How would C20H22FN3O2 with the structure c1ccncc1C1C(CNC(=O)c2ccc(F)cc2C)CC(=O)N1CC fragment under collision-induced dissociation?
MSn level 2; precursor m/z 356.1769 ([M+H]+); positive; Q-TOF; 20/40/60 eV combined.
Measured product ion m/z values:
strong (>30%): 109.046 [C7H6F+] 137.041 [C8H6FO+] 356.178 [C20H23FN3O2+]
medium (5-30%): 191.119
weak (<5%): 83.031 118.066
